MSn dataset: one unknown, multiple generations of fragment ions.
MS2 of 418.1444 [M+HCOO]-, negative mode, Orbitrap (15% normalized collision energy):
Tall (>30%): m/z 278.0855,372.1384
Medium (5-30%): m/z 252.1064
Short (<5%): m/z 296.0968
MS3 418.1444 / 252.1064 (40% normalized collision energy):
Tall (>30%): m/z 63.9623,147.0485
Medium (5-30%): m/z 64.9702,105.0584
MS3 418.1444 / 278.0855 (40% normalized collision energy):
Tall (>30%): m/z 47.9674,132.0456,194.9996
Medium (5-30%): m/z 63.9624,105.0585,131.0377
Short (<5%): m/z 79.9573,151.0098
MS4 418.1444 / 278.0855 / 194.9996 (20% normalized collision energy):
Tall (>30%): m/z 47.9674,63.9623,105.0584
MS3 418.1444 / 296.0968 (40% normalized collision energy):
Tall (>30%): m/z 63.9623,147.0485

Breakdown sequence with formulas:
C20H24N3O5S-, minus C7H6N2O3 gives C13H18NO2S-
C20H24N3O5S-, minus C6H8N2O2 gives C14H16NO3S-, minus C6H11 gives C8H5NO3S-
- Formula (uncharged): C19H23N3O3S
- Annotated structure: O=C(Nc1cccnc1)Nc1cccc(CS(=O)(=O)C2CCCCC2)c1
